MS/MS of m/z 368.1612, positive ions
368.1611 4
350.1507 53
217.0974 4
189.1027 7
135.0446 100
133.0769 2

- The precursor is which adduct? [M+H]+
- Possible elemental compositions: C17H22FN3O5 (-1.2 ppm), C20H21N3O4 (+2.0 ppm), C18H26NO5P (-2.5 ppm), C14H26ClN3O6 (+7.9 ppm), C8H18F5N9O2 (+9.7 ppm); 74 CHNOPSFCl formulas within 10 ppm
- Neutral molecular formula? C20H21N3O4
- Which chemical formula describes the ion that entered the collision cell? C20H22N3O4+
- Anything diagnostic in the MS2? 135.0446 = methylenedioxybenzyl or methoxybenzoyl
- Suggested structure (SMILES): O=C(CN1CC(C)C(=O)Nc2ccccc21)NCc1ccc2c(c1)OCO2
- What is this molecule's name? N-[(1,3-dioxaindan-5-yl)methyl]-2-(3-methyl-4-oxo-2,3,4,5-tetrahydro-1H-1,5-benzodiazepin-1-yl)acetamide
- MS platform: Bruker timsTOF Pro 2
- Collision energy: 20 eV
- CCS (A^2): 193.6
